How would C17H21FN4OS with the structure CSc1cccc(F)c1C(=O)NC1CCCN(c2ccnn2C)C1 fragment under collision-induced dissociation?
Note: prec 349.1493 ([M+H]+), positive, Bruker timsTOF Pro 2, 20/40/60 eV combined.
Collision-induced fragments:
95.061	3	C5H7N2+
96.057	5
108.056	4	C5H6N3+
110.072	5
134.072	2
136.088	3
141.018	6	C7H6FS+
148.088	2
149.095	2
153.989	6
164.119	30
169.012	73	C8H6FOS+
252.086	2	C13H15FNOS+
349.150	100	C17H22FN4OS+
